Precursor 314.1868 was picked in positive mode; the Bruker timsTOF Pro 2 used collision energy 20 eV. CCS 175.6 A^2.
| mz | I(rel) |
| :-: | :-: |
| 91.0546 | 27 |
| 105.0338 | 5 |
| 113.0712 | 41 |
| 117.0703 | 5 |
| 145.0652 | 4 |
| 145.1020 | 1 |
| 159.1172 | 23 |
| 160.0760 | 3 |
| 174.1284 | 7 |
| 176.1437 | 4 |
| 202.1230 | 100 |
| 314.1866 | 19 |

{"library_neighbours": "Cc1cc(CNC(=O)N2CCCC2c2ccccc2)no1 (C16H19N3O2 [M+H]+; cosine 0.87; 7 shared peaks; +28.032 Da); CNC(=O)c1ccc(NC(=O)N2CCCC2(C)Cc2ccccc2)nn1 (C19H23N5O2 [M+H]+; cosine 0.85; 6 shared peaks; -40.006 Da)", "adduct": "[M+H]+", "candidate_formulas": "C13H26F3N3S (-1.4 ppm), C18H23N3O2 (+1.6 ppm), C11H20FN9O (+6.5 ppm); 26 CHNOPSFCl formulas within 10 ppm", "formula": "C18H23N3O2", "precursor_ion": "C18H24N3O2+", "fragments": "202.1230 C13H16NO+; 174.1284 C12H16N+; 159.1172 C12H15+; 113.0712 C5H9N2O+; 91.0546 C7H7+", "diagnostic_ions": "91.0546 = benzyl/tropylium", "smiles": "Cc1cc(CNC(=O)N2CC(C)(C)CC2c2ccccc2)no1"}
